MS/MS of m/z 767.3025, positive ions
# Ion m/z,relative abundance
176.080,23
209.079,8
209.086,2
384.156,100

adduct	[2M+H]+
formula	C20H21N3O5
smiles	COc1ccc(C(CC(=O)O)NC(=O)Cc2n[nH]c3ccccc23)cc1OC
instrument	Bruker timsTOF Pro 2
collision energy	20 eV
ccs	263.9
